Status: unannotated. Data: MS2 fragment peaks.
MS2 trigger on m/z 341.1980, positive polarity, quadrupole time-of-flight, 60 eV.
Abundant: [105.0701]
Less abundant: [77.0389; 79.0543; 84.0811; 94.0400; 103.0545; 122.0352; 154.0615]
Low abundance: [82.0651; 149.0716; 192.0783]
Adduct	[M+H]+
Precursor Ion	C19H25N4O2+
Fragments	154.0615 C6H8N3O2+; 122.0352 C5H4N3O+; 105.0701 C8H9+; 103.0545 C8H7+; 94.0400 C4H4N3+; 84.0811 C5H10N+; 79.0543 C6H7+; 77.0389 C6H5+
Formula	C19H24N4O2
Groups	ester; methoxy; tertiary amine; aniline nitrogen; benzene ring; piperidine
Smiles	C(=O)(OC)c1ccc(NC2CCN(C(C)c3ccccc3)CC2)nn1
